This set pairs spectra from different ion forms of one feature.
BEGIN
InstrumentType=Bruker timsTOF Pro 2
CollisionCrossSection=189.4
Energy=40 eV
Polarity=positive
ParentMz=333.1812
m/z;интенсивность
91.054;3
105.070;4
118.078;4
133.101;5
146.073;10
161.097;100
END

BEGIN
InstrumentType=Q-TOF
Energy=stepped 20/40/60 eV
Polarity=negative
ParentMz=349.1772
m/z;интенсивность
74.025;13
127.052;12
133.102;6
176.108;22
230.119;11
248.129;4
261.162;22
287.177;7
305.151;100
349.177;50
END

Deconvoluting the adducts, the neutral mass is 350.1845 from 333.1812 as [M+H-H2O]+, 350.1845 from 349.1772 as [M-H]-.
Formula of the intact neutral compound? C18H26N2O5. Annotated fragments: from the [M-H]- precursor, 305.151 C16H21N2O4-, 261.162 C15H21N2O2-, 176.108 C11H14NO-, 127.052 C5H7N2O2-, 74.025 C2H4NO2-. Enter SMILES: CC(NC(=O)c1ccc(C(C)(C)C)cc1)C(=O)NC(C(=O)O)C(C)O.
